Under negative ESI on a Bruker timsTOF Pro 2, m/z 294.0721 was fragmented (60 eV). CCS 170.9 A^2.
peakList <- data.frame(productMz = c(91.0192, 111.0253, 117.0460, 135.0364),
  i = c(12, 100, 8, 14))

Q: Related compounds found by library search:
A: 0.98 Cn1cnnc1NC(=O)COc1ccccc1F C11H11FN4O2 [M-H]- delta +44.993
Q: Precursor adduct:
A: [M-H]-
Q: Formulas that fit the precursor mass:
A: C13H14FN3O2S (+1.0 ppm), C12H16ClF2NO3 (+2.4 ppm), C10H12F3N3O4 (+4.7 ppm), C7H17Cl2F2N5O (+5.3 ppm), C13H11F2N3O3 (+8.6 ppm); 41 CHNOPSFCl formulas within 10 ppm
Q: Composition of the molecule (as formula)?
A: C13H14FN3O2S
Q: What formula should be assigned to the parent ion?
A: C13H13FN3O2S-
Q: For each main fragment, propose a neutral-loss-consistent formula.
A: 111.0253 C6H4FO-; 91.0192 C6H3O-
Q: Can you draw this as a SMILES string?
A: CC(C)c1nnc(NC(=O)COc2ccccc2F)s1
Q: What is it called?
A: 2-(2-fluorophenoxy)-N-[5-(propan-2-yl)-1,3,4-thiadiazol-2-yl]acetamide
